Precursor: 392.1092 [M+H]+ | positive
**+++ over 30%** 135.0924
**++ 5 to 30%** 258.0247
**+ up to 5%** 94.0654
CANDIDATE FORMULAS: C18H16ClF2N5O (+2.0 ppm), C16H21ClF2N3O2P (-2.2 ppm), C14H24ClF2NO5S (-3.2 ppm), C13H19ClFN7O2S (+6.6 ppm); 150 CHNOPSFCl formulas within 10 ppm
FORMULA: C18H16ClF2N5O
SMILES: Cn1ncc2c1CCCC2Nc1cnn(-c2ccc(F)cc2F)c(=O)c1Cl
INSTRUMENT: Bruker timsTOF Pro 2
COLLISION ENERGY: 40 eV
CCS: 191.2
